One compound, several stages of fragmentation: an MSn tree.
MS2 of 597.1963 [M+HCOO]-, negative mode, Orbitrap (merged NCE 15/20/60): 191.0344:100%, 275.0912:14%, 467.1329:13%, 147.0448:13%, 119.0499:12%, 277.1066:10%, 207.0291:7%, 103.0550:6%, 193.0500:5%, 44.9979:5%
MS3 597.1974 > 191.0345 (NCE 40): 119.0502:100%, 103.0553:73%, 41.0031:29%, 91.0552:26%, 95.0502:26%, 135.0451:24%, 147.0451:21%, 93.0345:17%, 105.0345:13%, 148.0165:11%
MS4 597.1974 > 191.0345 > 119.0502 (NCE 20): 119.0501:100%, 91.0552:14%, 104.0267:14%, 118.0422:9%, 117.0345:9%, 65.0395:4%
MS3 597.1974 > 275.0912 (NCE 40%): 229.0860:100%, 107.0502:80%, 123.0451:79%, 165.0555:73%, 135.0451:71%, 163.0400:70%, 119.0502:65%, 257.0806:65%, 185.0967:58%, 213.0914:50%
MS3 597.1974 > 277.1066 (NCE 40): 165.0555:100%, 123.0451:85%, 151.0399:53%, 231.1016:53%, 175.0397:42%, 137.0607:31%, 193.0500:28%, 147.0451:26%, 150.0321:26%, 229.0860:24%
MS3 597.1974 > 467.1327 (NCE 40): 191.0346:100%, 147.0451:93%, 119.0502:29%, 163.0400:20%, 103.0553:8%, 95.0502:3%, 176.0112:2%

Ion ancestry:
C31H33O12- -(C21H26O8)-> C10H7O4- -(C2O3)-> C8H7O-
C31H33O12- -(C16H18O7)-> C15H15O5-
C31H33O12- -(C16H16O7)-> C15H17O5-
C31H33O12- -(C6H10O3)-> C25H23O9-
Which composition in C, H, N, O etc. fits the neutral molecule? C30H32O10
Suggested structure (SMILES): CC(C)=CC(O)C12OC1C(=O)C1=C(C2=O)C2OC(C)C1C1C(C)OC=C3C(=O)C4(C(O)C=C(C)C)OC4C(=O)C321
